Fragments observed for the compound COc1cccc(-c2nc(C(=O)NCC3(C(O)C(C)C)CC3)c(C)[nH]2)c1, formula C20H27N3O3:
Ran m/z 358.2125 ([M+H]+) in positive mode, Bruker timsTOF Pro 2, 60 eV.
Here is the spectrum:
**MAJOR (30-100%)** 160.0762 174.0551 200.0585 215.0818
**MODERATE (5-30%)** 117.0581 119.0490 133.0652 134.0603 144.0686 146.0597 172.0636 187.0870
CCS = 196.8
